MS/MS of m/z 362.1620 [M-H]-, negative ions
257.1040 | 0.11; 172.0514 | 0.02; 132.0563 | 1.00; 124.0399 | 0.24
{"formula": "C20H21N5O2", "precursor_ion": "C20H20N5O2-", "fragments": "257.1040 C13H13N4O2-; 132.0563 C7H6N3-; 124.0399 C6H6NO2-", "name": "2-(cyclopropylformamido)-N-{1-[2-(pyridin-2-yl)ethyl]-1H-1,3-benzodiazol-2-yl}acetamide", "smiles": "O=C(CNC(=O)C1CC1)Nc1nc2ccccc2n1CCc1ccccn1", "instrument": "Bruker timsTOF Pro 2", "collision_energy": "40 eV", "ccs": "194.3"}
